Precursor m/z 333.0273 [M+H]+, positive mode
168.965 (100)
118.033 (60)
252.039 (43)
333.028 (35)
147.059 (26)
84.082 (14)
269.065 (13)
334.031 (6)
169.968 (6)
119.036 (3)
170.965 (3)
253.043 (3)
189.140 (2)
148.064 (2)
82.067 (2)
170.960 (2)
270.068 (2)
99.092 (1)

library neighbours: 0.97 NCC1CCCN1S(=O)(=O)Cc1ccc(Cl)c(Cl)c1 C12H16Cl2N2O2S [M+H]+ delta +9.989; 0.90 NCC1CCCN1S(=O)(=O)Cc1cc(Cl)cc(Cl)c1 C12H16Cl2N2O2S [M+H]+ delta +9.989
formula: C12H17BrN2O2S
rdbe: 5
name: 1-{1-[(4-bromophenyl)methanesulfonyl]pyrrolidin-2-yl}methanamine
smiles: NCC1CCCN1S(=O)(=O)Cc1ccc(Br)cc1
instrument: Bruker timsTOF Pro 2
collision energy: 20 eV
ccs: 164.7
